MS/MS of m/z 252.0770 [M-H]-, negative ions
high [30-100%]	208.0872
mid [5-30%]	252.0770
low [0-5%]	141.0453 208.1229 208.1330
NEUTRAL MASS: 253.0851
FORMULA: C14H11N3O2
PRECURSOR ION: C14H10N3O2-
NEUTRAL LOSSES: CO2 (carbon dioxide) to 208.0872
RDBE: 11
SMILES: Cc1nn(-c2ccccc2)c2ncc(C(=O)O)cc12
INSTRUMENT: Orbitrap ID-X
COLLISION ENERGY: NCE 20
